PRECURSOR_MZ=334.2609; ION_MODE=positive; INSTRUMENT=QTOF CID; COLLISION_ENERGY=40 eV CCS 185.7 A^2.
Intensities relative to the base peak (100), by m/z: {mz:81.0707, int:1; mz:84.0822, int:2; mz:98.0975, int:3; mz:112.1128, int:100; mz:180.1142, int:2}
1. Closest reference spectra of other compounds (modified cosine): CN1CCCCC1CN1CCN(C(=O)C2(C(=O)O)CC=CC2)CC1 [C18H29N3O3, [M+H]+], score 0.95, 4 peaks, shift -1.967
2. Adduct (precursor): [M+H]+
3. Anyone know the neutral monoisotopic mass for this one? 333.2529
4. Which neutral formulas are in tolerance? C15H32FN5O2 (-1.1 ppm), C18H31N5O (+2.3 ppm), C17H36ClN3O (-3.2 ppm), C15H35N5OS (-7.8 ppm); 7 CHNOPSFCl formulas within 10 ppm
5. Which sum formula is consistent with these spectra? C18H31N5O
6. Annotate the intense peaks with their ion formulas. 112.1128 C7H14N+, 98.0975 C6H12N+
7. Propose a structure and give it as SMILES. COc1nc(C)nc(N2CCN(CC3CCCCN3C)CC2)c1C
